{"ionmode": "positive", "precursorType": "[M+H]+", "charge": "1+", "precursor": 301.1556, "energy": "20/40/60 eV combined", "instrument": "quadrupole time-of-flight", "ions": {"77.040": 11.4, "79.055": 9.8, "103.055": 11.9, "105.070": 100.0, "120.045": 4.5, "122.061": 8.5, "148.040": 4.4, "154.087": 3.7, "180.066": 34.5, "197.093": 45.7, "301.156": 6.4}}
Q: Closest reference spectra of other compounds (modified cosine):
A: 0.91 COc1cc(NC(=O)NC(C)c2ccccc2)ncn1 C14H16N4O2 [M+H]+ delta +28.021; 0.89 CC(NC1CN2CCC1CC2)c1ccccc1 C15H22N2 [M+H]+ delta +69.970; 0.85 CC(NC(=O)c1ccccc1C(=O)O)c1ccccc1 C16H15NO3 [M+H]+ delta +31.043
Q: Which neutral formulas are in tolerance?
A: C17H20N2O3 (+3.1 ppm), C15H22F2N2S (+3.8 ppm), C11H21N6O2P (+6.5 ppm); 32 CHNOPSFCl formulas within 10 ppm
Q: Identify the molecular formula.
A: C17H20N2O3
Q: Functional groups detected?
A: ester; amide; methoxy; benzene ring
Q: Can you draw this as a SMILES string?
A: COC(=O)c1c(C)[nH]c(C(=O)NC(C)c2ccccc2)c1C
